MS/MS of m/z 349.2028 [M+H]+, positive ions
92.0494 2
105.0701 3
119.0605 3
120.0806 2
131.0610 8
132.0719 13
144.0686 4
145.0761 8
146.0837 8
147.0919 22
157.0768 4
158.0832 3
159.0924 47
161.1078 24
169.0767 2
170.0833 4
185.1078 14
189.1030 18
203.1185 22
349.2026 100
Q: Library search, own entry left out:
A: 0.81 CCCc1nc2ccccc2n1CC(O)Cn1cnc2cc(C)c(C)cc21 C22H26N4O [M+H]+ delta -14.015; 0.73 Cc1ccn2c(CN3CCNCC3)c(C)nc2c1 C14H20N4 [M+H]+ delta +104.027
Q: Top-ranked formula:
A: C21H24N4O
Q: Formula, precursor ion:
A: C21H25N4O+
Q: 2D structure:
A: CCc1nc2ccccc2n1CC(O)Cn1cnc2cc(C)c(C)cc21
Q: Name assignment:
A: 1-(5,6-dimethyl-1H-1,3-benzodiazol-1-yl)-3-(2-ethyl-1H-1,3-benzodiazol-1-yl)propan-2-ol
Q: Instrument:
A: Bruker timsTOF Pro 2
Q: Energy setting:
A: stepped 20/40/60 eV
Q: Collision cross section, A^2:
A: 181.2
